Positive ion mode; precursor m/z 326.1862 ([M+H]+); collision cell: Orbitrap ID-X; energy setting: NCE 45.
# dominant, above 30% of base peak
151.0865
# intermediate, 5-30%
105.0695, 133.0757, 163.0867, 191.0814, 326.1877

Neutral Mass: 325.1790
Formula: C19H23N3O2
Fragments: 191.0814 C10H11N2O2+, 151.0865 C8H11N2O+, 105.0695 C8H9+
Smiles: O=C(Cn1cnc2c(c1=O)CCCC2)NCCCc1ccccc1
